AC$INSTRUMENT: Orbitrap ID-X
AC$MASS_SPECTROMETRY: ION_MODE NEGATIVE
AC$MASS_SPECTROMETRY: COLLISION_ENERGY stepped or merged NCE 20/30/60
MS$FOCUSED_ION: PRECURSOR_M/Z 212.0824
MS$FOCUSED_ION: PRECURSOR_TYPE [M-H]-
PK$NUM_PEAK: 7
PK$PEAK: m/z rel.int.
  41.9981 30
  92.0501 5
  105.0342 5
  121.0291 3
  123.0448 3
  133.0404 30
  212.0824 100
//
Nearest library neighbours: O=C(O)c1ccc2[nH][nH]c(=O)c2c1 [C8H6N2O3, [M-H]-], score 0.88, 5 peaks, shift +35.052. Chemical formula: C12H11N3O. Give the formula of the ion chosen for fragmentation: C12H10N3O-. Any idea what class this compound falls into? Pyridinecarboxylic acids and derivatives. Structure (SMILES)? O=C(NNc1ccccc1)c1ccncc1.
